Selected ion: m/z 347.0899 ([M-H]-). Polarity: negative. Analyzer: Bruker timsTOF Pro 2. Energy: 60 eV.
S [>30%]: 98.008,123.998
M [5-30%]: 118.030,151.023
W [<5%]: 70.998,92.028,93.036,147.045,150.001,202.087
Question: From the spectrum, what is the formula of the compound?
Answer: C17H20N2O2S2
Question: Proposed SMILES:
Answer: Cc1csc(C2(NC(=O)c3ccc(S(C)=O)cc3)CCCC2)n1
